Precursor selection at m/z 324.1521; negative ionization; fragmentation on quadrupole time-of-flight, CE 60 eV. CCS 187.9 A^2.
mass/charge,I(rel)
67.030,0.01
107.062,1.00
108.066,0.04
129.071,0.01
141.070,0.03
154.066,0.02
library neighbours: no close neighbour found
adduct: [M-H]-
neutral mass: 325.1590
formula: C19H20FN3O
smiles: Cc1cc(NC(=O)N2CCC(=Cc3ccccc3F)CC2)ccn1
